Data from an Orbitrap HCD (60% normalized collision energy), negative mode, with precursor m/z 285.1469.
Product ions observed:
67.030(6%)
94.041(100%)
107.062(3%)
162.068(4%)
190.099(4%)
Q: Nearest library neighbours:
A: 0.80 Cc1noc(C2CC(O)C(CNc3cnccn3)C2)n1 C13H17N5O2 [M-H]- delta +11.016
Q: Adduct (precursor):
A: [M-H]-
Q: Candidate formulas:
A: C14H18N6O (-0.1 ppm), C19H20F2 (+3.0 ppm), C11H19FN6O2 (-4.1 ppm), C13H22F4O2 (-4.9 ppm); 9 CHNOPSFCl formulas within 5 ppm
Q: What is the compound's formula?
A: C14H18N6O
Q: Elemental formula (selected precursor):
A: C14H17N6O-
Q: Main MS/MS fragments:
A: 190.099 C10H12N3O-; 162.068 C8H8N3O-; 94.041 C4H4N3-; 67.030 C3H3N2-
Q: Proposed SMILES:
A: Cc1cc(=O)[nH]c(N2CCCC(Nc3cnccn3)C2)n1
